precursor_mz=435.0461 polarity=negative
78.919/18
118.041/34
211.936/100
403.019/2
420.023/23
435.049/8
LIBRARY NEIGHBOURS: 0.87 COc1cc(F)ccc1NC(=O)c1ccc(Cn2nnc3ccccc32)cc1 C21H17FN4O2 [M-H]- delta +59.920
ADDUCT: [M-H]-
NEUTRAL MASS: 436.0535
FORMULA: C21H17BrN4O2
PRECURSOR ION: C21H16BrN4O2-
NEUTRAL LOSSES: CH3 (a methyl radical) to 420.023
SMILES: c1cc(Cn2nnc3ccccc32)ccc1C(=O)Nc1cc(Br)ccc1OC
INSTRUMENT: Bruker timsTOF Pro 2
COLLISION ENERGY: 40 eV
CCS: 203.4
